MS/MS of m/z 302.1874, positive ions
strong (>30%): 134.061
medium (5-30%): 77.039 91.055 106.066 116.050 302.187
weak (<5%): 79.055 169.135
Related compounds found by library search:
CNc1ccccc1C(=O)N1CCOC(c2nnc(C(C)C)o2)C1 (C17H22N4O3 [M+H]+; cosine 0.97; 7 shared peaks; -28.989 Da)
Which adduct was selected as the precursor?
[M+H]+
Formulas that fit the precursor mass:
C14H24FN3O3 (-0.2 ppm), C17H23N3O2 (+3.6 ppm), C12H23F4N3O (+8.0 ppm), C14H24F5N (-9.2 ppm); 17 CHNOPSFCl formulas within 10 ppm
What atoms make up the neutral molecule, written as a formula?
C17H23N3O2
Give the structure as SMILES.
C(=O)(C1CC1)N1CCCN(C(=O)c2ccccc2NC)CC1
MS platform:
Bruker timsTOF Pro 2
Collision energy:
20/40/60 eV combined
Collision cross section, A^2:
164.4
